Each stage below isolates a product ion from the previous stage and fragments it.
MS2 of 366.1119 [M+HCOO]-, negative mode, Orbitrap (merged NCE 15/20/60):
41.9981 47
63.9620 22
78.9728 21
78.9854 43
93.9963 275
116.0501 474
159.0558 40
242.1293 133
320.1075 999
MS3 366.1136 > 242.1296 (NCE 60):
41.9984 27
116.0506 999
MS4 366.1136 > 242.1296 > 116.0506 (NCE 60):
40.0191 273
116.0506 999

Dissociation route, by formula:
C16H20N3O5S- -(C2H4O4S)-> C14H16N3O- -(C6H10N2O)-> C8H6N-
Formula	C15H19N3O3S
Smiles	CS(=O)(=O)N1CCCC(NC(=O)c2cc3ccccc3[nH]2)C1
